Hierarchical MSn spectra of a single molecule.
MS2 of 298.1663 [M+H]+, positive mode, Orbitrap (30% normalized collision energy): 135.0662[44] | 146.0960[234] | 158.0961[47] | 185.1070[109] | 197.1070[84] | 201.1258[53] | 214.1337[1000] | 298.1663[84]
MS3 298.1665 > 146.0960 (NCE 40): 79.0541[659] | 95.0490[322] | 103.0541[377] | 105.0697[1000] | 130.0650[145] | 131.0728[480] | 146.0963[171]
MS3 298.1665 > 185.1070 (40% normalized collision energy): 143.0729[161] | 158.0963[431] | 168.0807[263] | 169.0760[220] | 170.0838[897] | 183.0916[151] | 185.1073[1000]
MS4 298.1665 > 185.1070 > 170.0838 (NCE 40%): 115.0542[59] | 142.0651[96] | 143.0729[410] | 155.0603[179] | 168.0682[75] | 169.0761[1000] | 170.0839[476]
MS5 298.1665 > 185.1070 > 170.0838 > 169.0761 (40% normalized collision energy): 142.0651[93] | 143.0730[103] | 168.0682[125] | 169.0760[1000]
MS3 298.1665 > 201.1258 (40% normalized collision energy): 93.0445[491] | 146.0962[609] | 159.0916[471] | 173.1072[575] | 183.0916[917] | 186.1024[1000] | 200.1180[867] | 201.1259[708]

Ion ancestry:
C16H20N5O+ -(C4H7N3O)-> C12H13N2+ -(CH3)-> C11H10N2+ -(H)-> C11H9N2+
C16H20N5O+ -(C4H5N2O)-> C12H15N3+
Q: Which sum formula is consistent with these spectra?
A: C16H19N5O
Q: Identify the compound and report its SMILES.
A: Cc1ccc(C)c(-n2ncc(NCc3noc(C)n3)c2C)c1
